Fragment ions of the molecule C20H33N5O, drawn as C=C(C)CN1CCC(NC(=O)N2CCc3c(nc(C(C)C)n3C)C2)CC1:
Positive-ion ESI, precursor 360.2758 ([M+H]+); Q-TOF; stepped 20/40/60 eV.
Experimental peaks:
ms2 = [
    (125.071,22,"C6H9N2O+"),
    (136.110,8),
    (138.128,15,"C9H16N+"),
    (150.116,8,"C9H14N2+"),
    (151.124,35,"C9H15N2+"),
    (163.124,12,"C10H15N2+"),
    (180.150,70,"C10H18N3+"),
    (181.134,76,"C10H17N2O+"),
    (206.130,44,"C11H16N3O+"),
    (360.277,100,"C20H34N5O+")
]
